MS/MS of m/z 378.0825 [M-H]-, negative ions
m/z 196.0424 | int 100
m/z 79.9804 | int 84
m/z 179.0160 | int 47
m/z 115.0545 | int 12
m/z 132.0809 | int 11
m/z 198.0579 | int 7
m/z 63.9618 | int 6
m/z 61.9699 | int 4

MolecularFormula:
C18H21NO4S2
Major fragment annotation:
196.0424 C9H10NO2S-, 179.0160 C9H7O2S-, 79.9804 H2NO2S-
Structure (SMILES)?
c1cc(C)ccc1CCS(=O)(=O)NC1CS(=O)(=O)Cc2ccccc21
Instrument:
Orbitrap ID-X
Energy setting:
30% (normalized)
